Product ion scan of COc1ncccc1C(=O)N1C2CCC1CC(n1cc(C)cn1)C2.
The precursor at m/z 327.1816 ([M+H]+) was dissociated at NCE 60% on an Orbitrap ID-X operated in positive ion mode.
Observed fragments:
+++, > 30 %: 136.0389 [C7H6NO2+]
++, 5–30 %: 95.0123 108.0439 [C6H6NO+]
+, ≤ 5 %: 68.0491 [C4H6N+] 80.0490 [C5H6N+] 105.0331 [C7H5O+]
